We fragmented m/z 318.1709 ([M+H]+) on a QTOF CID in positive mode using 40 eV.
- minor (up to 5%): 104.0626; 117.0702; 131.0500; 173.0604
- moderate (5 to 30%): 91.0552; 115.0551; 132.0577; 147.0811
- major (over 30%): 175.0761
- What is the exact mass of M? 317.1627
- Characteristic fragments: 91.0552 = benzyl/tropylium
- MolecularFormula: C18H23NO4
- Compound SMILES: c1(OC)ccc(C(=O)N2CCCC2C(=O)OCC)cc1C1CC1
- Structure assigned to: ethyl (2R)-1-(3-cyclopropyl-4-methoxybenzoyl)pyrrolidine-2-carboxylate
